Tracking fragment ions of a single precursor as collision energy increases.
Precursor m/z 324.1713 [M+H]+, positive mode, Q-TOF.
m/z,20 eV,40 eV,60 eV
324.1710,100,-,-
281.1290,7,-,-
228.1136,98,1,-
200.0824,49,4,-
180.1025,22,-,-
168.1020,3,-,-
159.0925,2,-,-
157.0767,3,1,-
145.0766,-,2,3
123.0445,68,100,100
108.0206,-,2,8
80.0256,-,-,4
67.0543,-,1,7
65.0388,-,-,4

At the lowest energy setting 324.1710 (C19H22N3O2+) is the base peak; at the highest, 123.0445 (C7H7O2+) is.
1. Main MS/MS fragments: 228.1136 C13H14N3O+; 200.0824 C11H10N3O+; 180.1025 C10H14NO2+; 123.0445 C7H7O2+
2. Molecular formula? C19H21N3O2
3. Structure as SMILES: CCc1ccc(C(=O)N2CCCN(c3ccccc3C#N)CC2)o1
